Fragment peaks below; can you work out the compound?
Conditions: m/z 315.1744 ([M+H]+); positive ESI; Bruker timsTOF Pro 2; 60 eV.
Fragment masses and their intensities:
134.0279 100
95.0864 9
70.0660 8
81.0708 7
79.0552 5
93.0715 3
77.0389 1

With [M+H]+ as the ion type, we get M = 315.1744 - 1.0073 = 314.1671.
32 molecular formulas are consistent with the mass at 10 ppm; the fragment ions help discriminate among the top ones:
C13H20F2N6O +1.5 ppm, 100%
C15H26N2O3S +2.3 ppm, 100%
C16H19FN6 +5.1 ppm, 100%
Fragment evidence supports C15H26N2O3S and C16H19FN6 equally; accepted formula C15H26N2O3S at +2.3 ppm with RDBE 4.
Main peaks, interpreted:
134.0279 C4H8NO2S+, loss of C11H19NO
95.0864 C7H11+, loss of C8H16N2O3S
81.0708 C6H9+, loss of C9H18N2O3S
79.0552 C6H7+, loss of C9H20N2O3S
70.0660 C4H8N+, loss of C11H19NO3S; pyrrolinium (proline/pyrrolidine immonium)
For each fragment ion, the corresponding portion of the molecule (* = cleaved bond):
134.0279 *CN1CCCS1(=O)=O
95.0864 *C(*)C1CCCCC1
81.0708 *C1CCCCC1
70.0660 *C1CCCN1*
The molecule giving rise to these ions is O=C(CN1CCCS1(=O)=O)N1CCCC1C1CCCCC1 (C15H26N2O3S).
